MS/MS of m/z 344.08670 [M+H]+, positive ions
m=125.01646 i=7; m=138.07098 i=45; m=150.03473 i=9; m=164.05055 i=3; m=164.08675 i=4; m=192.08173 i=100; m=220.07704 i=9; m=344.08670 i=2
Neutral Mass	343.0791
Formula	C17H14FN3O2S
Precursor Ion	C17H15FN3O2S+
Fragments	192.08173 C11H11FNO+; 164.08675 C10H11FN+; 150.03473 C8H5FNO+; 138.07098 C8H9FN+; 125.01646 C5H5N2S+
Smiles	Cc1ccc(N2CC(c3nc(-c4cccs4)no3)CC2=O)cc1F
Instrument	Orbitrap ID-X
Collision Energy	NCE 30%
